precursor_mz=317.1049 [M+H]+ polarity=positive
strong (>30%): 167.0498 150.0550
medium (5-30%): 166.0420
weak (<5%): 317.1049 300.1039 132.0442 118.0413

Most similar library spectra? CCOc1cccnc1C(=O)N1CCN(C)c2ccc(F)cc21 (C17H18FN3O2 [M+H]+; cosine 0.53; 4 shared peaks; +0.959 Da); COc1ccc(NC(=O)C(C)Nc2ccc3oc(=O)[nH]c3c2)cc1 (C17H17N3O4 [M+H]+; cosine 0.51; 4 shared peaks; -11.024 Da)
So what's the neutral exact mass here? 316.0979
Neutral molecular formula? C17H17ClN2O2
Substructures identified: amide, aniline nitrogen, benzene ring, aryl chloride
Give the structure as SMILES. O=C(NO)c1ccc(CN2CCCc3cc(Cl)ccc32)cc1
Instrument: Orbitrap ID-X
CE: NCE 20
